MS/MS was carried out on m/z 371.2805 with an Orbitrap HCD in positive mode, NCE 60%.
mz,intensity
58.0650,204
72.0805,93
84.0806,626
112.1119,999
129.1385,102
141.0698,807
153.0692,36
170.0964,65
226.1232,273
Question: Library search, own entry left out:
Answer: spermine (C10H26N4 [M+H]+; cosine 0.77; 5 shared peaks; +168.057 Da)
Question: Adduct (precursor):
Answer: [M+H]+
Question: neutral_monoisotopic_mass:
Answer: 370.2733
Question: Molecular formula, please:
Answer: C22H34N4O
Question: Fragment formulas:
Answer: 226.1232 C15H16NO+, 170.0964 C12H12N+, 141.0698 C11H9+, 129.1385 C7H17N2+, 112.1119 C7H14N+, 84.0806 C5H10N+, 72.0805 C4H10N+, 58.0650 C3H8N+
Question: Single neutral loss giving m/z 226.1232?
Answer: C7H19N3
Question: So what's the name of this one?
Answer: Naspm
Question: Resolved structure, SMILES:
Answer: NCCCNCCCCNCCCNC(=O)Cc1cccc2ccccc12
